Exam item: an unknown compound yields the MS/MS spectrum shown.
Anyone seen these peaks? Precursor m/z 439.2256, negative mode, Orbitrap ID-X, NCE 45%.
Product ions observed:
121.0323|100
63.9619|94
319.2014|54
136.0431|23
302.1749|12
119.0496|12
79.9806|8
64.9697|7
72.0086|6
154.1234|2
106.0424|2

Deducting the [M-H]- adduct from the precursor gives 439.2256 + 1.0073 = 440.2329 Da.
Searched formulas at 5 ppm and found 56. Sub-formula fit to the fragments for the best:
C15H33FN8O4S -0.2 ppm, 100%
C16H37N6O4PS -1.3 ppm, 100%
C17H37ClN6O3S -1.7 ppm, 96%
C18H32N8O3S +2.4 ppm, 100%
C22H36N2O5S -3.7 ppm, 100%
Fragments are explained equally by C22H36N2O5S and C18H32N8O3S; identified formula C22H36N2O5S (-3.7 ppm, RDBE 6).
Reading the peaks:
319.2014 C18H27N2O3-, loss of C4H8O2S
302.1749 C18H24NO3-, loss of C4H11NO2S
136.0431 C4H10NO2S-, loss of C18H25NO3
121.0323 C4H9O2S-, loss of C18H26N2O3
119.0496 C8H7O-, loss of C14H28N2O4S
79.9806 H2NO2S-, loss of C22H33NO3
72.0086 C2H2NO2-, loss of C20H33NO3S
64.9697 HO2S-, loss of C22H34N2O3
63.9619 O2S-, loss of C22H35N2O3
Matched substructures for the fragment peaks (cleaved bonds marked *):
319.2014 *NC(Cc1ccc(OCCCCC2CCNCC2)cc1)C(=O)O
302.1749 *C(Cc1ccc(OCCCCC2CCNCC2)cc1)C(=O)O
136.0431 *NS(=O)(=O)CCCC
121.0323 *S(=O)(=O)CCCC
Chemotaxonomic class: Carboxylic acids and derivatives / Amino acids, peptides, and analogues
Verdict: tirofiban, formula C22H36N2O5S, SMILES CCCCS(=O)(=O)NC(Cc1ccc(OCCCCC2CCNCC2)cc1)C(=O)O.
